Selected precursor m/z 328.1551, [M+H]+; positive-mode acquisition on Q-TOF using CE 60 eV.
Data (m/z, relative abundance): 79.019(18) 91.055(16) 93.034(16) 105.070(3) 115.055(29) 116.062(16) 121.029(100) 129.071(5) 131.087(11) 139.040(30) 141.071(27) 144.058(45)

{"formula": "C19H21NO4", "smiles": "Cc1ccccc1C1CC1C(=O)N(C)Cc1cc(C(=O)O)c(C)o1", "name": "2-methyl-5-({N-methyl-1-[2-(2-methylphenyl)cyclopropyl]formamido}methyl)furan-3-carboxylic acid"}
